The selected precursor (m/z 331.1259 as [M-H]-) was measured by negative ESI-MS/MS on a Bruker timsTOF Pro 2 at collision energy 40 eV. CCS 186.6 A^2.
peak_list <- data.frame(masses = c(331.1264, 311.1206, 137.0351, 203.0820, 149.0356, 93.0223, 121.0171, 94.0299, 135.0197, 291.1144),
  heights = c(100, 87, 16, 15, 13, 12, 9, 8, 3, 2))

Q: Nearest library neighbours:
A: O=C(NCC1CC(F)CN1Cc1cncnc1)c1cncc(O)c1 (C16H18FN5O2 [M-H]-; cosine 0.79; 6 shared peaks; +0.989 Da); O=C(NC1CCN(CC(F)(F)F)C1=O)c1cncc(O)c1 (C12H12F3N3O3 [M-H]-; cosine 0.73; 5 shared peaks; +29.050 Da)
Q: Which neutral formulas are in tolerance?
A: C18H18F2N2O2 (-1.4 ppm), C15H25ClN2O2S (+2.0 ppm), C21H20N2S (-4.6 ppm), C11H23F3N4S2 (+4.7 ppm); 61 CHNOPSFCl formulas within 10 ppm
Q: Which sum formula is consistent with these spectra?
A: C18H18F2N2O2
Q: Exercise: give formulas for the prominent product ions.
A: 311.1206 C18H16FN2O2-; 203.0820 C11H11N2O2-; 149.0356 C7H5N2O2-; 137.0351 C6H5N2O2-; 135.0197 C6H3N2O2-; 121.0171 C6H3NO2-; 94.0299 C5H4NO-; 93.0223 C5H3NO-
Q: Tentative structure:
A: O=C(c1ccc(O)nc1)N1CCC(C(F)c2ccccc2F)CC1
Q: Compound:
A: 5-{4-[fluoro(2-fluorophenyl)methyl]piperidine-1-carbonyl}pyridin-2-ol
